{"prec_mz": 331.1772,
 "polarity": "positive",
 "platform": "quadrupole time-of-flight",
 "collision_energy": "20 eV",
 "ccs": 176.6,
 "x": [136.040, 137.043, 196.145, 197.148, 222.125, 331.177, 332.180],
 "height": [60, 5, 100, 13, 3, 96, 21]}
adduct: [M+H]+
neutral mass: 330.1692
candidate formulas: C17H22N4O3 (+2.2 ppm), C16H26O7 (+6.3 ppm), C14H28F2O4S (+6.9 ppm); 39 CHNOPSFCl formulas within 10 ppm
formula: C17H22N4O3
smiles: Cc1ccc(C(=O)N2CCCC(c3noc(C(C)C)n3)C2)c(=O)[nH]1
